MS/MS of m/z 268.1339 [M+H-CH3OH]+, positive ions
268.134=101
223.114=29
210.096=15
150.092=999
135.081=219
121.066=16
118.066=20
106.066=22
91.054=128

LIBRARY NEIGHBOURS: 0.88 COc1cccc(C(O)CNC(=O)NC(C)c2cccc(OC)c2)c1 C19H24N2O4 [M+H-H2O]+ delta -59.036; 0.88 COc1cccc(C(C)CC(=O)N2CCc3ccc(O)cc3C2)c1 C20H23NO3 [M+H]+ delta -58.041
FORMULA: C18H21NO3
FRAGMENTS: 150.092 C9H12NO+; 135.081 C9H11O+; 91.054 C7H7+
DIAGNOSTIC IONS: 91.054 = benzyl/tropylium
SMILES: COc1ccc(CCNC(=O)C(OC)c2ccccc2)cc1
NAME: 2-methoxy-N-[2-(4-methoxyphenyl)ethyl]-2-phenylacetamide
INSTRUMENT: Bruker timsTOF Pro 2
COLLISION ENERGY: 20 eV
CCS: 167.8
